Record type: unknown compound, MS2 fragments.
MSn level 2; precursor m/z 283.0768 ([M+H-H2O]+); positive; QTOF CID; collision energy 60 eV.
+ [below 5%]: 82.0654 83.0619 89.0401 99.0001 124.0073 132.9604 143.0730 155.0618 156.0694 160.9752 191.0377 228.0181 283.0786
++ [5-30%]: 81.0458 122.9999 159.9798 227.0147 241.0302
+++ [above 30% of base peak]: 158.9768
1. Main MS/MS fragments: 241.0302 C11H11Cl2N2+; 227.0147 C10H9Cl2N2+; 158.9768 C7H5Cl2+; 124.0073 C7H5Cl+; 122.9999 C7H4Cl+; 81.0458 C4H5N2+
2. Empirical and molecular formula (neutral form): C14H18Cl2N2O
3. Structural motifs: amide, primary amine, benzene ring, piperidine, aryl chloride
4. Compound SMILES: NCC1CCCCN1C(=O)Cc1c(Cl)cccc1Cl
